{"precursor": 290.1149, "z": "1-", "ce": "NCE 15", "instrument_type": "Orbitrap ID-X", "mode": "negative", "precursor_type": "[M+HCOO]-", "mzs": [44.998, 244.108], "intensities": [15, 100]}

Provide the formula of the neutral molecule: C13H15N3O2
For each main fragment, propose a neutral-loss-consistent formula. 244.108 C13H14N3O2-
Chemical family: Benzenoids > Benzene and substituted derivatives > Anilides
Substructure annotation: amide, lactam, benzene ring
Assigned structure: CC(=O)Nc1ccc(C2=NNC(=O)CC2C)cc1
